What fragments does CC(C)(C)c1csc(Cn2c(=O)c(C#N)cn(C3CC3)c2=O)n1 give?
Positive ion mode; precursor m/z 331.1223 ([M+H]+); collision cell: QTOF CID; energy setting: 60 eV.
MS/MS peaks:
77.039: 19.0
79.055: 18.7
81.070: 3.2
85.011: 4.6
91.055: 10.9
93.070: 16.7
94.065: 4.5
97.011: 5.6
98.019: 3.5
99.027: 100.0
106.065: 2.3
108.081: 5.3
112.034: 2.4
113.042: 67.0
120.081: 3.1
121.089: 3.6
127.059: 6.8
138.038: 3.3 <C7H8NS+>
139.046: 26.7 <C7H9NS+>
154.069: 21.7 <C8H12NS+>
